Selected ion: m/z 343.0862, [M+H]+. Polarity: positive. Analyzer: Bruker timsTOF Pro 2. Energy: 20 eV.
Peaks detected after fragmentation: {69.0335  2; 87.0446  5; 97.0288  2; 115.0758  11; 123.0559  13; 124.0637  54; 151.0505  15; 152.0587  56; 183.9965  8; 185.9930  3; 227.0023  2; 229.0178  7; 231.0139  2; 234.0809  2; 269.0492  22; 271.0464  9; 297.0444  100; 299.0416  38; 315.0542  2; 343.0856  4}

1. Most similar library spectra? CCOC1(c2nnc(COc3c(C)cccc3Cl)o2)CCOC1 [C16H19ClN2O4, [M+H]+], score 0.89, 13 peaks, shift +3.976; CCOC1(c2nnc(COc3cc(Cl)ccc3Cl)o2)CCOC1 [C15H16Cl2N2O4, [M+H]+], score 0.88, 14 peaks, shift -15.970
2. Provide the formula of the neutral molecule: C15H16ClFN2O4
3. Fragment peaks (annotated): 297.0444 C13H11ClFN2O3+; 269.0492 C12H11ClFN2O2+; 124.0637 C6H8N2O+
4. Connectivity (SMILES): CCOC1(c2nnc(COc3ccc(F)cc3Cl)o2)CCOC1
